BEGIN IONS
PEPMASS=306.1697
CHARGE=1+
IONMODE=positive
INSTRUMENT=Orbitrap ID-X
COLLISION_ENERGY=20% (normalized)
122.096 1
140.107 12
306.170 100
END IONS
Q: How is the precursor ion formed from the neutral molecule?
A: [M+H]+
Q: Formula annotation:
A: C17H23NO4
Q: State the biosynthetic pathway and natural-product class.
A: Alkaloids / Ornithine alkaloids
Q: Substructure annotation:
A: ester; alcohol; tertiary amine; benzene ring; piperidine; pyrrolidine
Q: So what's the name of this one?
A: anisodamine
Q: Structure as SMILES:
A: c1ccccc1C(CO)C(=O)OC1CC2CC(O)C(C1)N2C
Q: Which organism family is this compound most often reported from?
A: Solanaceae
